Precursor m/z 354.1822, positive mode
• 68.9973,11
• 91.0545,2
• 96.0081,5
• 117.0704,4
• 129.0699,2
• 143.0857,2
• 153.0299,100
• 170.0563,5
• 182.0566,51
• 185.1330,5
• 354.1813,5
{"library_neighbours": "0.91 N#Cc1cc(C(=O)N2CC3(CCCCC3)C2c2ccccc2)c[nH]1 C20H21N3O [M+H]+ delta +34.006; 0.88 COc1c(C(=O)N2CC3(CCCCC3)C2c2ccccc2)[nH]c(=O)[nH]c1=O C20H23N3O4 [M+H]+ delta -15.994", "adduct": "[M+H]+", "candidate_formulas": "C17H24FN3O4 (-0.5 ppm), C13H29ClN5O2P (+0.5 ppm), C20H23N3O3 (+2.8 ppm), C10H27N9OS2 (-8.7 ppm), C14H28ClN3O5 (+9.0 ppm); 45 CHNOPSFCl formulas within 10 ppm", "formula": "C20H23N3O3", "smiles": "Cn1c(=O)[nH]cc(C(=O)N2CC3(CCCCC3)C2c2ccccc2)c1=O", "instrument": "Bruker timsTOF Pro 2", "collision_energy": "stepped 20/40/60 eV", "ccs": "186.9"}
